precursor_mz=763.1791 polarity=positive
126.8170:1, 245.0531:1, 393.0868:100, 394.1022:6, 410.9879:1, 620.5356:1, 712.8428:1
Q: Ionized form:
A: [2M+Na]+
Q: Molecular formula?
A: C17H17F3N2O2S
Q: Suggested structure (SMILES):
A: Cc1c(C(=O)N2C3CCC2CC(O)C3)sc2nc(C(F)(F)F)ccc12
Q: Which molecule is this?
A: 8-[3-methyl-6-(trifluoromethyl)thieno[2,3-b]pyridine-2-carbonyl]-8-azabicyclo[3.2.1]octan-3-ol
Q: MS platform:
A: Bruker timsTOF Pro 2
Q: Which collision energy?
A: 40 eV
Q: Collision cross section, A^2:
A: 260.8
